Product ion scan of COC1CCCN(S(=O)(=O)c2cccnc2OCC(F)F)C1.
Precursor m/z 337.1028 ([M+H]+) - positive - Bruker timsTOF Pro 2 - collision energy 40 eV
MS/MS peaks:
m/z intensity ion
76.019 3
83.074 2 C5H9N+
96.025 42
138.036 18
158.042 100 C7H6F2NO+
201.997 2 C7H5FNO3S+
222.004 18 C7H6F2NO3S+
Collision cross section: 159.8
